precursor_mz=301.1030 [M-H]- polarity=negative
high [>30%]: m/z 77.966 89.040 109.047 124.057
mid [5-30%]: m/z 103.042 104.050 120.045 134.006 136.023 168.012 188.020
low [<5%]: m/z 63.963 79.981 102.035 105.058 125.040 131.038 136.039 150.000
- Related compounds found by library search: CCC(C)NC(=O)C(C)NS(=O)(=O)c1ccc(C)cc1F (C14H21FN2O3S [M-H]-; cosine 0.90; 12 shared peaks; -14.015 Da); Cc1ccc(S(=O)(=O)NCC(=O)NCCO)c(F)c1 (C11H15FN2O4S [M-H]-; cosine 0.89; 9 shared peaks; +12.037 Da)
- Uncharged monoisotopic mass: 302.1100
- Which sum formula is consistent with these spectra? C13H19FN2O3S
- Any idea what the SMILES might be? CCC(CC)(NS(=O)(=O)c1c(C)cccc1F)C(N)=O
- Instrument: Bruker timsTOF Pro 2
- CE: 60 eV
- CCS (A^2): 164.7
